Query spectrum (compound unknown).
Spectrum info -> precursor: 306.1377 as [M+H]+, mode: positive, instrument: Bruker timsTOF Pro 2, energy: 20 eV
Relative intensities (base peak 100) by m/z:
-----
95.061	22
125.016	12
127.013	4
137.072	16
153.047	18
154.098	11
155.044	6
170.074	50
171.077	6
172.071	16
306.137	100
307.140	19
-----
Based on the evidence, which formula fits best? C16H20ClN3O
SMILES: CC(Cc1ccccc1Cl)NC(=O)CCc1cnn(C)c1
Which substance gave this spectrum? N-[1-(2-chlorophenyl)propan-2-yl]-3-(1-methyl-1H-pyrazol-4-yl)propanamide
